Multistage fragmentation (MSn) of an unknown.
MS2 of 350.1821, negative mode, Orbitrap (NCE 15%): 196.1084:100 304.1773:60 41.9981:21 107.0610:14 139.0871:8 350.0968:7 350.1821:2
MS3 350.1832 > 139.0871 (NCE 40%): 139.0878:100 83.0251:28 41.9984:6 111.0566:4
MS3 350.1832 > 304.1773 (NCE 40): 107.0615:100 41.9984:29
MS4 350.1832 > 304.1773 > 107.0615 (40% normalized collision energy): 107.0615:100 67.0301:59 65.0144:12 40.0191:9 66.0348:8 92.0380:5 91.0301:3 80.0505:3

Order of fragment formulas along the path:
C16H24N5O4- -(C9H13N3O3)-> C7H11N2O-
C16H24N5O4- -(CH2O2)-> C15H22N5O2- -(C9H15N3O2)-> C6H7N2-
Adduct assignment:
[M+HCOO]-
Identify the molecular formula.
C15H23N5O2
Annotated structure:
CNC(=O)CN1CCC(NC(=O)Nc2ccnc(C)c2)CC1
